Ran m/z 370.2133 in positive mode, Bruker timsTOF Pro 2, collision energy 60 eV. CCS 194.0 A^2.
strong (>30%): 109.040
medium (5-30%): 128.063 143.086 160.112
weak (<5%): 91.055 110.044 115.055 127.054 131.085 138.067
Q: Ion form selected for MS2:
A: [M+H]+
Q: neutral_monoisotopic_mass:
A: 369.2052
Q: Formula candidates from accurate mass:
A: C21H27N3O3 (+2.1 ppm), C15H29F2N3O5 (-4.1 ppm), C15H28N7O2P (+4.9 ppm), C17H33ClFNO4 (-5.9 ppm), C19H26F3N3O (+8.7 ppm); 46 CHNOPSFCl formulas within 10 ppm
Q: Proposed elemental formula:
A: C21H27N3O3
Q: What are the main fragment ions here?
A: 160.112 C11H14N+; 143.086 C11H11+; 128.063 C10H8+; 109.040 C5H5N2O+
Q: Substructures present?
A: carboxylic acid; amide; benzene ring; piperidine; pyrazole
Q: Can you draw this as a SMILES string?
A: Cc1cc(C(=O)N2CCC(C(=O)O)(c3ccccc3)CC2)nn1C(C)(C)C
